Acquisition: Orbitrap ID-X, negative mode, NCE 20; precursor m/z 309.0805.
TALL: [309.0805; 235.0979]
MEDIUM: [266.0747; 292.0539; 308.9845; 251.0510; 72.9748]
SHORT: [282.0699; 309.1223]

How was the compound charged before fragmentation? [M-H]-. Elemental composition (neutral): C16H14N4OS. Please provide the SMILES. N#Cc1c(SCC(N)=O)nc2c(c1-c1cccnc1)CCC2.
